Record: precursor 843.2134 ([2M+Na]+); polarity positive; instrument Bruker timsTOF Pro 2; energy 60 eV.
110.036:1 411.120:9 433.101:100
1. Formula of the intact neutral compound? C17H14F4N6O2
2. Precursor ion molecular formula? C34H28F8N12NaO4+
3. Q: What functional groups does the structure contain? amide, benzene ring, pyrrolidine, trifluoromethyl, aryl fluoride
4. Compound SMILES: Cn1cnc(C(=O)N2CCC(c3nc(-c4cccc(F)c4)no3)(C(F)(F)F)C2)n1
